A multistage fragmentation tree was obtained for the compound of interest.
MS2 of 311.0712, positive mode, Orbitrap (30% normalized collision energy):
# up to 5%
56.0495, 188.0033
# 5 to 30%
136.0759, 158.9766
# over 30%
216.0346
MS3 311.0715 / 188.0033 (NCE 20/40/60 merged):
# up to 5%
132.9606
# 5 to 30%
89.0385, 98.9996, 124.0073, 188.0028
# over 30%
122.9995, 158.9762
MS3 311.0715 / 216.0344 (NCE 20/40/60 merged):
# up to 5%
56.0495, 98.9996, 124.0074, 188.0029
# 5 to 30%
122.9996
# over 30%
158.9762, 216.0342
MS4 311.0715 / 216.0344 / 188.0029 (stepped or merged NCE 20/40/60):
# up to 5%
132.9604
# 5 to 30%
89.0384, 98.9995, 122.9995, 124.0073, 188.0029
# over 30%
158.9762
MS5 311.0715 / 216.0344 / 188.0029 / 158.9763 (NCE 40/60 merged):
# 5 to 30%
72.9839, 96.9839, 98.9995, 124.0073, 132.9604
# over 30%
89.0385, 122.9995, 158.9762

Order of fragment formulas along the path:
C15H17Cl2N2O+, minus C7H9NO gives C8H8Cl2N+
C15H17Cl2N2O+, minus C5H5NO gives C10H12Cl2N+, minus C2H4 gives C8H8Cl2N+, minus CH3N gives C7H5Cl2+
{"adduct": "[M+H]+", "formula": "C15H16Cl2N2O", "smiles": "Clc1cccc(CNCCCOc2ccccn2)c1Cl", "name": "N-(2,3-dichlorobenzyl)-3-(pyridin-2-yloxy)propan-1-amine"}
